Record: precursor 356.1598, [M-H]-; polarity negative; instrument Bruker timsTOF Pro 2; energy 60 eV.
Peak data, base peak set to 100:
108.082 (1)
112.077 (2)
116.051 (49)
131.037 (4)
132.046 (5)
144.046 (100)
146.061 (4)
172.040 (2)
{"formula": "C19H23N3O4", "smiles": "CNC(=O)C12CCOCC1CN(C(=O)CN1C(=O)Cc3ccccc31)C2"}
